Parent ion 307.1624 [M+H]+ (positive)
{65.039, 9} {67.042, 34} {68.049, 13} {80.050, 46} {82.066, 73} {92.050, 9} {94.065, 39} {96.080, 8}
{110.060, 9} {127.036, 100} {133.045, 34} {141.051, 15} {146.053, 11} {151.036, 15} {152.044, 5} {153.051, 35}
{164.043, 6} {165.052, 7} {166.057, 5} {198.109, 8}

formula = C17H20F2N2O
fragments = 153.051 C9H7F2+, 127.036 C7H5F2+, 94.065 C6H8N+, 82.066 C5H8N+, 80.050 C5H6N+
smiles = O=C(C1C2CNCC21)N1CCC(c2cccc(F)c2F)CC1
instrument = Bruker timsTOF Pro 2
collision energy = 60 eV
ccs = 188.5
